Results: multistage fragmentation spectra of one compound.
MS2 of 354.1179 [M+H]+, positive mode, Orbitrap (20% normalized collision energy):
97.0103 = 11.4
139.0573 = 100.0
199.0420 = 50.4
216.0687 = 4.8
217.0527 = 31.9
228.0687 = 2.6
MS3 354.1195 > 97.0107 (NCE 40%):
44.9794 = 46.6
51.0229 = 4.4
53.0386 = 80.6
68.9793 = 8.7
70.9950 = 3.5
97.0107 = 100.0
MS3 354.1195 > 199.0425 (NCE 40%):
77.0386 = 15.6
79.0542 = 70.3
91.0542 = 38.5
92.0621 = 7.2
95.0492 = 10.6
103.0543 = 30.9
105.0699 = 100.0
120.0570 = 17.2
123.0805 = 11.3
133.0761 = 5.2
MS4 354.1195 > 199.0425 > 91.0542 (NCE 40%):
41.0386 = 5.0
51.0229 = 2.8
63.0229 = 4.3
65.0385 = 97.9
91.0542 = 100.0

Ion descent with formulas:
C17H24NO3S2+ -(C8H13NS)-> C9H11O3S+ -(C2H4O3S)-> C7H7+
- Elemental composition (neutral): C17H23NO3S2
- Structure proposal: COc1cc(C)c(C)cc1S(=O)(=O)NCC(C)(C)c1ccsc1
